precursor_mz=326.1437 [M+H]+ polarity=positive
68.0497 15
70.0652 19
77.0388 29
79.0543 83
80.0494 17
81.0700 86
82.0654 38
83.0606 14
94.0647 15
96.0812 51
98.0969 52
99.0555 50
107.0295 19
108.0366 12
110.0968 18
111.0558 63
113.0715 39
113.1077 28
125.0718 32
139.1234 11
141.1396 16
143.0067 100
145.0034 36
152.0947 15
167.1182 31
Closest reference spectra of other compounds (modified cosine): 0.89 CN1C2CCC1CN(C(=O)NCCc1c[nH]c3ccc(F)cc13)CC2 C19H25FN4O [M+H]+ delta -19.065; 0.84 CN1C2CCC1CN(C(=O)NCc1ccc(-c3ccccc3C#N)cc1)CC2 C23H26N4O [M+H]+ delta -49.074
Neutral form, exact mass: 325.1357
Formula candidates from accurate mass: C13H22ClF2N3O2 (-1.3 ppm), C16H21ClFN3O (+2.2 ppm), C9H18ClF2N9 (+6.9 ppm), C14H23N5S2 (-9.4 ppm), C9H20FN7O3S (+9.8 ppm); 37 CHNOPSFCl formulas within 10 ppm
What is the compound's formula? C16H21ClFN3O
Annotated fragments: 143.0067 C7H5ClF+; 81.0700 C6H9+; 79.0543 C6H7+
Output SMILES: Clc1cc(CNC(=O)N2CCC3CCC(C2)N3C)ccc1F
Instrument: Bruker timsTOF Pro 2
CE: 60 eV
Collision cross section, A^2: 171.8
